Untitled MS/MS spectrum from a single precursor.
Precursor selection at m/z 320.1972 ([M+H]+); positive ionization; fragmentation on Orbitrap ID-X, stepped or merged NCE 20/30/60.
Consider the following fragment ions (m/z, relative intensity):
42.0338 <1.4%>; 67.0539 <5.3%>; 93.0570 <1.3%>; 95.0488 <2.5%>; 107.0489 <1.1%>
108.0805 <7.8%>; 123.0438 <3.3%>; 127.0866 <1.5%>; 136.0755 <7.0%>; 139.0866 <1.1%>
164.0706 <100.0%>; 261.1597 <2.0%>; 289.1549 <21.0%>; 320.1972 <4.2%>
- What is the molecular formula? C17H25N3O3
- Determine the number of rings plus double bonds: 7
- Notes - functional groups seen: amide, pyridine
- Please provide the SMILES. CCc1cc(C(=O)N(CC(=O)NC)CC2CCC2)cn(C)c1=O
